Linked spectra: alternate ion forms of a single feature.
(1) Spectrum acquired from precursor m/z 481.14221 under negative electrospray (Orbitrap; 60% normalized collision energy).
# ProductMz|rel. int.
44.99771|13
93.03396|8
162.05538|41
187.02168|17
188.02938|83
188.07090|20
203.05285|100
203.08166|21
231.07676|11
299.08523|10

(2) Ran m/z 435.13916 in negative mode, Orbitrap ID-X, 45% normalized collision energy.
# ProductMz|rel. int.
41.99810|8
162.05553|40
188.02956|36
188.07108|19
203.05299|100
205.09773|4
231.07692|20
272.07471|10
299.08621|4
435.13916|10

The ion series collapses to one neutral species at 436.1440 from 481.14221 as [M+HCOO]-, 436.1464 from 435.13916 as [M-H]-.
Best-fit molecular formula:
C24H24N2O4S
Which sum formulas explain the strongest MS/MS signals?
from the [M+HCOO]- precursor, 203.08166 C11H11N2O2-, 203.05285 C12H11OS-, 188.07090 C11H10NO2-, 188.02938 C11H8OS-, 162.05538 C9H8NO2-
What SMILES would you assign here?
C1CN(C(=O)c2cc(-c3ccc(OC)cc3)c(C)s2)CCN1C(=O)c1cccc(O)c1
